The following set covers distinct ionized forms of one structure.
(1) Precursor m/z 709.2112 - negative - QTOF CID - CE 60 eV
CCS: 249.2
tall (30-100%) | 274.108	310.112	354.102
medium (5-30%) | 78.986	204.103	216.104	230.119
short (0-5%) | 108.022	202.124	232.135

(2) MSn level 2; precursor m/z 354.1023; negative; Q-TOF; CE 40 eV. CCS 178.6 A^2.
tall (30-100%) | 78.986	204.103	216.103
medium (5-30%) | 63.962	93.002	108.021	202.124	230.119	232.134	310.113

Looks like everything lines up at 355.1092 from 709.2112 as [2M-H]-; 355.1096 from 354.1023 as [M-H]- neutral.
1. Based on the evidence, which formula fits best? C16H21NO6S
2. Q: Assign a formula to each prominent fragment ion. from the [2M-H]- precursor, 354.102 C16H20NO6S-; 310.112 C15H20NO4S-; 274.108 C15H16NO4-; 230.119 C14H16NO2-; 78.986 CH3O2S-
3. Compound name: 1-[5-(methanesulfonylmethyl)furan-2-carbonyl]-octahydro-1H-indole-2-carboxylic acid
4. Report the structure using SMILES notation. CS(=O)(=O)Cc1ccc(C(=O)N2C(C(=O)O)CC3CCCCC32)o1
